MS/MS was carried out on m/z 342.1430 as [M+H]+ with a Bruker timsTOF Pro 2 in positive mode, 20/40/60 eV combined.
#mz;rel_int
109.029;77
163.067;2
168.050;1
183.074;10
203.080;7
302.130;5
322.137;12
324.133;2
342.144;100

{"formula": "C16H18F3N3O2", "smiles": "Cc1occc1C(=O)N(C)CC1CCc2nc(C(F)(F)F)cn2C1"}
